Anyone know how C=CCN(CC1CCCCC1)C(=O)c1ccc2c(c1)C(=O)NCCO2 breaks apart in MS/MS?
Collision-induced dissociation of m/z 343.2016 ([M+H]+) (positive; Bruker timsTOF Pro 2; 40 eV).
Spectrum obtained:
Mass = 147.0082,162.0561,190.0505,247.1087
Relative = 232,31,999,89
ion = C8H3O3+,C9H8NO2+,C10H8NO3+,C13H15N2O3+
Ion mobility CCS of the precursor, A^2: 187.2
